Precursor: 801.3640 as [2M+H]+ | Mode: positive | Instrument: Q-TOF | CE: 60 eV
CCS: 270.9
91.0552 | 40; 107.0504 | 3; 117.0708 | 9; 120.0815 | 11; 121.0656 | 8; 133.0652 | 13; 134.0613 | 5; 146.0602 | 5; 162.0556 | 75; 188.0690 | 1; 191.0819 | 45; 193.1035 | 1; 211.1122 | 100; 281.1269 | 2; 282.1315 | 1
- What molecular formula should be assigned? C25H24N2O3
- Any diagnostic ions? 91.0552 = benzyl/tropylium
- Which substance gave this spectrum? N-[(1S)-1-[3-(benzyloxy)phenyl]ethyl]-1-oxo-1,2,3,4-tetrahydroisoquinoline-4-carboxamide
- Assigned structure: CC(NC(=O)C1CNC(=O)c2ccccc21)c1cccc(OCc2ccccc2)c1
